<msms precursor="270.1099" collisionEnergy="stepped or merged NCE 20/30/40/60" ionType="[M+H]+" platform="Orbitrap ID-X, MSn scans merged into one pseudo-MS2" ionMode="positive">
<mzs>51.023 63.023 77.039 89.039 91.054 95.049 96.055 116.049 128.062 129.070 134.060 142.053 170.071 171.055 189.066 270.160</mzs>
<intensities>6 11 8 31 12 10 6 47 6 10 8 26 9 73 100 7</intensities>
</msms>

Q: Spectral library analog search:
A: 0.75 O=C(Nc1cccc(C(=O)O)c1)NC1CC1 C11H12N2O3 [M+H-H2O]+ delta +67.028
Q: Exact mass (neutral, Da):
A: 269.1025
Q: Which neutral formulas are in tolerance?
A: C12H11N7O (+0.4 ppm), C14H14F3NO (-0.5 ppm), C11H21ClFNOS (+3.7 ppm), C11H15F4NO2 (-4.7 ppm); 13 CHNOPSFCl formulas within 5 ppm
Q: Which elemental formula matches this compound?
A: C12H11N7O
Q: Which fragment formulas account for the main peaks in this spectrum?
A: 171.055 C10H7N2O+; 170.071 C10H8N3+; 142.053 C9H6N2+; 96.055 C4H6N3+; 77.039 C6H5+
Q: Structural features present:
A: amide, benzene ring, pyrazole
Q: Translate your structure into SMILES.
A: O=C(NCc1nn[nH]n1)c1ccn(-c2ccccc2)n1
